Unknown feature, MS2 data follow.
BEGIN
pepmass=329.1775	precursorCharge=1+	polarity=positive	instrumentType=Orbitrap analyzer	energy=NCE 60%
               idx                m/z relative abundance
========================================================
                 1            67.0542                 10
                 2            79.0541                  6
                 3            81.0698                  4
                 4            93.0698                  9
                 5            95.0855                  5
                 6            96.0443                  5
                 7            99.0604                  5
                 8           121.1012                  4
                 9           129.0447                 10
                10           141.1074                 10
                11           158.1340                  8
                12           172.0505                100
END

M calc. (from [M+H]+): 329.1775 - 1.0073 = 328.1702 Da
For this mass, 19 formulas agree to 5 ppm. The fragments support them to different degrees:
C10H23ClF2N8 0.0 ppm, 81%
C18H21FN4O +0.9 ppm, 100%
C15H22F2N4O2 -2.6 ppm, 38%
C16H26FN2O2P -4.2 ppm, 38%
C17H26ClFN2O -4.7 ppm, 38%
The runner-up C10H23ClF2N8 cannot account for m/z 96.0443, which C18H21FN4O explains as C5H6NO+.
Formula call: C18H21FN4O | +0.9 ppm | RDBE 10
Reading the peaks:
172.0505 C9H6N3O+, loss of C9H16FN
158.1340 C9H17FN+, loss of C9H5N3O
141.1074 C9H14F+, loss of C9H8N4O
129.0447 C8H5N2+, loss of C10H17FN2O
93.0698 C7H9+, loss of C11H13FN4O
79.0541 C6H7+, loss of C12H15FN4O
67.0542 C5H7+, loss of C13H15FN4O
Fragment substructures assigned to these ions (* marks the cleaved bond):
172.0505 *C(=O)Nc1cc2ccccc2nn1
158.1340 *N1C2CCC1CC(CCF)C2
141.1074 *C1CCC(*)CC(CCF)C1
129.0447 *c1cc2ccccc2nn1
Taken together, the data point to O=C(Nc1cc2ccccc2nn1)N1C2CCC1CC(CCF)C2 (C18H21FN4O).
